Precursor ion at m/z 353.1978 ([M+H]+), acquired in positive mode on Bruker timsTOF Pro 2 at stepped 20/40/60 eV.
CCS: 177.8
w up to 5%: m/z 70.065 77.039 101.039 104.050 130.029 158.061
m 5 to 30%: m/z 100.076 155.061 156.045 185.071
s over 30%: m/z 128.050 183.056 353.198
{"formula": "C20H24N4O2", "smiles": "O=C(c1cncnc1-c1ccccc1)N1CCC(CN2CCOCC2)C1"}
